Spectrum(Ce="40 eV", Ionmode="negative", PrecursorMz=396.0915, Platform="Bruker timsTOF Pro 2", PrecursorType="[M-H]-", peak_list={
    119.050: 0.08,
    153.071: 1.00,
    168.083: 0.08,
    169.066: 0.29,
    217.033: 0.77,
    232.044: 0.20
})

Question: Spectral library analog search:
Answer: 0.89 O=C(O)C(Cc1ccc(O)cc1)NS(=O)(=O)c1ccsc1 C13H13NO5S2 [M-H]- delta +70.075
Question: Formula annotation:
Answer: C21H19NO5S
Question: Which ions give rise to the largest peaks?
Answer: 232.044 C12H10NO2S-, 217.033 C12H9O2S-, 153.071 C12H9-
Question: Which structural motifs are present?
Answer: carboxylic acid, phenol, sulfonamide, benzene ring
Question: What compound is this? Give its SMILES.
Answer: c1cc(-c2ccccc2)ccc1S(=O)(=O)NC(Cc1ccc(O)cc1)C(=O)O
